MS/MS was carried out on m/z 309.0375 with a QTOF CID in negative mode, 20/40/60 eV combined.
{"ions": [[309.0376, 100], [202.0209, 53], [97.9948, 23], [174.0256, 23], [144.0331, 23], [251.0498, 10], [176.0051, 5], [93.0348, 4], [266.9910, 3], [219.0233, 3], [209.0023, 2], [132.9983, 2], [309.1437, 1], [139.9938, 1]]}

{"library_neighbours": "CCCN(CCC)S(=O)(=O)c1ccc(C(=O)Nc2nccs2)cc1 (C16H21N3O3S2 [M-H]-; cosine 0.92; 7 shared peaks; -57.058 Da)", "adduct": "[M-H]-", "candidate_formulas": "C13H14N2O3S2 (+0.6 ppm), C12H19ClO3S2 (-5.3 ppm), C11H3FN10O (-8.9 ppm); 86 CHNOPSFCl formulas within 10 ppm", "formula": "C13H14N2O3S2", "fragments": "266.9910 C10H7N2O3S2-; 202.0209 C10H6N2OS-; 97.9948 C3H2N2S-", "groups": "amide; sulfone; benzene ring; thiazole", "smiles": "CC(C)S(=O)(=O)c1ccc(C(=O)Nc2nccs2)cc1"}
